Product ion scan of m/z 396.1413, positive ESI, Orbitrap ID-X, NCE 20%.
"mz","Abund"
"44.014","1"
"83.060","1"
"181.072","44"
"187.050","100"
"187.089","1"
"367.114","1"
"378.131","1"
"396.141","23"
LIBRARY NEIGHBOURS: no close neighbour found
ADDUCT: [M+H]+
CANDIDATE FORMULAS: C18H17N7O4 (-0.5 ppm), C17H25Cl2F2N3O (-0.6 ppm), C12H22ClF4N5O3 (-1.8 ppm), C15H23F2N3O5S (+3.5 ppm); 68 CHNOPSFCl formulas within 5 ppm
FORMULA: C18H17N7O4
FRAGMENTS: 187.050 C10H7N2O2+, 181.072 C7H9N4O2+
SMILES: Cn1ccnc1C1(CNC(=O)c2ccc(-n3cc[nH]c3=O)cc2)NC(=O)NC1=O
